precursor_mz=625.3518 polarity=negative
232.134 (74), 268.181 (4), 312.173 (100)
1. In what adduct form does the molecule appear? [2M-H]-
2. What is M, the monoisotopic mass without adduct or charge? 313.1790
3. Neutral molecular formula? C18H23N3O2
4. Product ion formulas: 312.173 C18H22N3O2-, 268.181 C17H22N3-, 232.134 C14H18NO2-
5. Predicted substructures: carboxylic acid; tertiary amine; benzene ring; piperidine; pyrazole
6. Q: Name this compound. 3-phenyl-3-{1-[(1H-pyrazol-3-yl)methyl]piperidin-4-yl}propanoic acid
7. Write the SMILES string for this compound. [nH]1ccc(CN2CCC(C(CC(=O)O)c3ccccc3)CC2)n1
8. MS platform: Bruker timsTOF Pro 2
9. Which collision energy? 20/40/60 eV combined
10. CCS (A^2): 262.9
